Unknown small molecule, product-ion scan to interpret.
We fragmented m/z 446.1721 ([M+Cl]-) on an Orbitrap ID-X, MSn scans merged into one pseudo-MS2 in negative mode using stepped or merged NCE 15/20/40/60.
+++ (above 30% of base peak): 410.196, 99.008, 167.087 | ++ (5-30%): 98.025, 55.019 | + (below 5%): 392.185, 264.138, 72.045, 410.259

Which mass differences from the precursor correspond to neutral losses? ClH (hydrogen chloride) to 410.196. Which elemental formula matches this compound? C24H29NO5. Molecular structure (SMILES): OC(=O)CCC(=O)NC(Cc1ccc(-c2ccccc2)cc1)CC(C)C(=O)OCC. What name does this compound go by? Sacubitril.
